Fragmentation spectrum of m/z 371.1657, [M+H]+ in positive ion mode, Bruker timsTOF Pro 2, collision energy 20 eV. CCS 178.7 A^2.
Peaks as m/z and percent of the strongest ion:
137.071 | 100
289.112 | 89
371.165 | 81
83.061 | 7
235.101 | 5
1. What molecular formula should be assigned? C18H22N6OS
2. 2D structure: c1(C)cnn(CCC(=O)N2CCN(c3ncnc4sc(C)cc34)CC2)c1
